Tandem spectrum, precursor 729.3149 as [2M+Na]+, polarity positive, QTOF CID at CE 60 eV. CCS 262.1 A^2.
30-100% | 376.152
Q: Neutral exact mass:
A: 353.1627
Q: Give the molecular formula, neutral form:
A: C21H23NO4
Q: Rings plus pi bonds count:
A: 11
Q: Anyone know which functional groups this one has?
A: carboxylic acid, amide, benzene ring
Q: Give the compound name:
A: 3-[(3,4-dihydro-2H-1-benzopyran-4-yl)formamido]-2-[(3-methylphenyl)methyl]propanoic acid
Q: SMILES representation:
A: Cc1cccc(CC(CNC(=O)C2CCOc3ccccc32)C(=O)O)c1
